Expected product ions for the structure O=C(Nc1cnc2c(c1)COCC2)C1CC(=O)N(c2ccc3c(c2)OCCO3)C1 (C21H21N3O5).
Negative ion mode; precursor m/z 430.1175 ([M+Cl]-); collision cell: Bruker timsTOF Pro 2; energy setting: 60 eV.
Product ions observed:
strong (>30%): 149.0718 173.0721 203.0826 231.0781
medium (5-30%): 119.0623 134.0618 175.0519
weak (<5%): 148.0400 159.0462 160.0381 160.0800 161.0132 188.0583 188.0712 204.0660 232.0761
Ion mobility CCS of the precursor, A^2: 279.9
